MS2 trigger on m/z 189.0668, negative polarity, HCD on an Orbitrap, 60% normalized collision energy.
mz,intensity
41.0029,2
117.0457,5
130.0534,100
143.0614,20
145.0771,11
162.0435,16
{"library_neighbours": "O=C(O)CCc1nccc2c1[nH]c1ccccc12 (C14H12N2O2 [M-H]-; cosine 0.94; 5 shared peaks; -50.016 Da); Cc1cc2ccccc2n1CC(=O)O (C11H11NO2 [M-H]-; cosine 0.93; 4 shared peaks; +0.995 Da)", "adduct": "[M-H]-", "candidate_formulas": "C10H10N2O2 (-0.8 ppm), C5H11ClN6 (+3.7 ppm)", "formula": "C10H10N2O2", "neutral_losses": "CO2 (carbon dioxide) to 145.0771; CH2O2 (formic acid (or H2O + CO)) to 143.0614", "class": "Organoheterocyclic compounds > Benzimidazoles", "smiles": "O=C(O)CCc1nc2ccccc2[nH]1", "name": "Procodazole"}
